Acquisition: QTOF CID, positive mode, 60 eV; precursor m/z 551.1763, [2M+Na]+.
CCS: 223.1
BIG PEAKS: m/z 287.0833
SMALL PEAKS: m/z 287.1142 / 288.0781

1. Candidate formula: C13H16N2O2S
